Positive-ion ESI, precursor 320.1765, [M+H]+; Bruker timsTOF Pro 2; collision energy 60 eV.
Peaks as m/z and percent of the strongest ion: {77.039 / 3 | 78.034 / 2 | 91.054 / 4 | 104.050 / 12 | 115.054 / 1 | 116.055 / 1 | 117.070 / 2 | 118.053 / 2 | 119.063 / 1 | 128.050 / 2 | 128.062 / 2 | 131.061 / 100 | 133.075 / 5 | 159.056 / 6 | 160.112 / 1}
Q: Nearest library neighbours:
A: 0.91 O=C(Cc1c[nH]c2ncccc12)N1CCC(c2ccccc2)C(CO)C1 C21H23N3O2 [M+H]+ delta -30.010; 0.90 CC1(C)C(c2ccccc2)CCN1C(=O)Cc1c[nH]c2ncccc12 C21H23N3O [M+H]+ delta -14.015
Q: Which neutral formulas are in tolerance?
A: C17H22FN3O2 (-1.2 ppm), C12H23ClFN7 (+1.5 ppm), C20H21N3O (+2.4 ppm), C14H23F2N3O3 (-4.8 ppm), C16H27ClFNO2 (-6.9 ppm); 23 CHNOPSFCl formulas within 10 ppm
Q: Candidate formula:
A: C20H21N3O
Q: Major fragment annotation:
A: 159.056 C9H7N2O+, 133.075 C8H9N2+, 131.061 C8H7N2+, 104.050 C7H6N+, 91.054 C7H7+
Q: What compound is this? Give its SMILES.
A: CC1CC(c2ccccc2)CN1C(=O)Cc1c[nH]c2ncccc12
